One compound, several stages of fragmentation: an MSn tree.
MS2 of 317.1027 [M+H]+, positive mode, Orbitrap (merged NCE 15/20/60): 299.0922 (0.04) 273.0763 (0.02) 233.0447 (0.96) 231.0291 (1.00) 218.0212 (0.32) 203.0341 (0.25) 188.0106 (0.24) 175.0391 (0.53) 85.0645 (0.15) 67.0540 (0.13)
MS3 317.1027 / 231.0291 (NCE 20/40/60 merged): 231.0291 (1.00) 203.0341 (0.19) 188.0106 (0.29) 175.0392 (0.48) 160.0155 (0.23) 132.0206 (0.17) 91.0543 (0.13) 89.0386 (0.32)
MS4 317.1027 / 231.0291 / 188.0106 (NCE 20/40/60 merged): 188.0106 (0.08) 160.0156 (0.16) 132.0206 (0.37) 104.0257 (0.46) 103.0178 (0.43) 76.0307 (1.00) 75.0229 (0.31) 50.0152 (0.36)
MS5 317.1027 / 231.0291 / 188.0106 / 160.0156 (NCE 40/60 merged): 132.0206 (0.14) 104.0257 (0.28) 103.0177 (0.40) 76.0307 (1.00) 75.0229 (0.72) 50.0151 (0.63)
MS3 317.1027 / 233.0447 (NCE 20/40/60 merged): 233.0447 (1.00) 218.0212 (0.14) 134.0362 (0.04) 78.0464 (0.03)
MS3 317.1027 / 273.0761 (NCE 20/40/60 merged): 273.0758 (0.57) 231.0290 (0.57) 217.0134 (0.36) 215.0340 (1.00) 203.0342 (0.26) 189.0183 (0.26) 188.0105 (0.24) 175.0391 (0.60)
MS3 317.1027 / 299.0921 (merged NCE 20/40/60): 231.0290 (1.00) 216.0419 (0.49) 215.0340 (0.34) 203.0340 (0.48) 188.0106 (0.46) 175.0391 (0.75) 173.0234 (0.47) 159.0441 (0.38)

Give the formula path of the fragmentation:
C17H17O6+, minus C5H10O gives C12H7O5+, minus C2H3O gives C10H4O4+, minus CO gives C9H4O3+
C17H17O6+, minus C5H8O gives C12H9O5+
C17H17O6+, minus C2H4O gives C15H13O5+
C17H17O6+, minus H2O gives C17H15O5+
1. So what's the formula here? C17H16O6
2. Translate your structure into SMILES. COc1c2ccoc2c(OCC2OC2(C)C)c2oc(=O)ccc12
3. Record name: Byakangelicol
